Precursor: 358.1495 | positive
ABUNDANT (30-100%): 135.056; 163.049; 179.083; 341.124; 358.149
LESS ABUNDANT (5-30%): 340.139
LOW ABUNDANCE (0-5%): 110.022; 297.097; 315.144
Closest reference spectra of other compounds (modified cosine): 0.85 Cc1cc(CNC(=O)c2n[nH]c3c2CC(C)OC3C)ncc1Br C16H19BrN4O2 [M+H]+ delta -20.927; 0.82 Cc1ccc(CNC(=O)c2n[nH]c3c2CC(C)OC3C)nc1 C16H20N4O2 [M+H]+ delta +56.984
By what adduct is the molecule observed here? [M+H]+
Formulas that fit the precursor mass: C13H23F3N3O3P (-1.9 ppm), C15H18F3N5O2 (+2.7 ppm), C9H20F5N5O4 (-3.7 ppm), C21H16FN5 (+9.1 ppm); 65 CHNOPSFCl formulas within 10 ppm
Assigned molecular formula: C15H18F3N5O2
Neutral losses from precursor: H3N (ammonia) to 341.124, H2O (water) to 340.139
Please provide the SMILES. CC1Cc2c(C(=O)NCc3cc(C(F)(F)F)n(C)n3)n[nH]c2C(C)O1
Instrument: Bruker timsTOF Pro 2
CE: stepped 20/40/60 eV
CCS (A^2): 182.7
